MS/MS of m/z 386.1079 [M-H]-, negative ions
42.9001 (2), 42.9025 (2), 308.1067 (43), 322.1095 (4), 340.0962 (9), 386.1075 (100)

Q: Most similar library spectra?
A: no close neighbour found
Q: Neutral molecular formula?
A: C18H18FN5O2S
Q: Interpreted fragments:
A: 308.1067 C17H13FN4O-
Q: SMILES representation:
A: COc1cc(F)ccc1-c1ncnc(Nc2cccc(CS(C)(=N)=O)c2)n1
Q: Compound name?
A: Atuveciclib
Q: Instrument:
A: Orbitrap ID-X
Q: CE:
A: NCE 20%
